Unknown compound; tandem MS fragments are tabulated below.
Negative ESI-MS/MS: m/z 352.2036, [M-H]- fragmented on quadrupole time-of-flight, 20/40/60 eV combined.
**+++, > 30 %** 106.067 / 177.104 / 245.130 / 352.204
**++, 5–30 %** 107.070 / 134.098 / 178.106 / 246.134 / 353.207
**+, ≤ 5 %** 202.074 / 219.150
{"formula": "C21H27N3O2", "smiles": "Cc1ccc(NC(=O)CN(C)C(=O)CNc2ccccc2C(C)C)cc1"}
